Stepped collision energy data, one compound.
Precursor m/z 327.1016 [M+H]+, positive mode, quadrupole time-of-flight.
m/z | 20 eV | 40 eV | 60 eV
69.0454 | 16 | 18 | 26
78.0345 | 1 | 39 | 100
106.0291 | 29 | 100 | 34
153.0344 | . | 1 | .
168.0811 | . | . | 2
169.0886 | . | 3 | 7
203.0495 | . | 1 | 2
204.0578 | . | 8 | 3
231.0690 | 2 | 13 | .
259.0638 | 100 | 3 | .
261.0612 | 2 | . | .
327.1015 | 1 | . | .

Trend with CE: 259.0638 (C14H12ClN2O+) dominant early, 78.0345 (C5H4N+) dominant late.
{"fragments": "259.0638 C14H12ClN2O+; 231.0690 C13H12ClN2+; 106.0291 C6H4NO+; 78.0345 C5H4N+; 69.0454 C3H5N2+", "formula": "C17H15ClN4O", "smiles": "O=C(NCC(c1ccc(Cl)cc1)n1ccnc1)c1ccncc1"}
